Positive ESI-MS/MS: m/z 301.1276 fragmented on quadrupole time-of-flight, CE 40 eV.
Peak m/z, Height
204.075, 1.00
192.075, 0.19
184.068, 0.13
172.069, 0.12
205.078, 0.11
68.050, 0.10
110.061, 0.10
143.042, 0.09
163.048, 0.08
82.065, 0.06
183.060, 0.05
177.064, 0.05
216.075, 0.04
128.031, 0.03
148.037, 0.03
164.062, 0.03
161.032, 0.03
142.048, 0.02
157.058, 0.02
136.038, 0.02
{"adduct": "[M+H]+", "formula": "C13H15F3N4O", "smiles": "Cc1cc(C(F)(F)F)nc(N(C)Cc2c(C)noc2C)n1"}
